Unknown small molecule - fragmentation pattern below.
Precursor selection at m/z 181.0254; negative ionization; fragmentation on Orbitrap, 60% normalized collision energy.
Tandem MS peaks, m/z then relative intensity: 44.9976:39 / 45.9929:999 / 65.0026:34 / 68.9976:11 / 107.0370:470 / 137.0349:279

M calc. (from [M-H]-): 181.0254 + 1.0073 = 182.0327 Da
Exam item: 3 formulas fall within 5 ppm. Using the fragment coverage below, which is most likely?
C7H6N2O4 -0.4 ppm, 85%
C5H8F2N2OS +0.7 ppm, 2%
C7H12ClFS -3.0 ppm, 0%
No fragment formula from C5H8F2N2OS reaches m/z 45.9929, yet C7H6N2O4 explains it as NO2-.
Selected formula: C7H6N2O4 (error -0.4 ppm, RDBE 6).
Peak-by-peak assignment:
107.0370 C6H5NO-, loss of CNO3
45.9929 NO2-, loss of C7H5NO2
44.9976 CHO2-, loss of C6H4N2O2
On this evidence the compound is 2-AMINO-5-NITROBENZOIC ACID (C7H6N2O4), SMILES Nc1ccc([N+](=O)[O-])cc1C(=O)O.
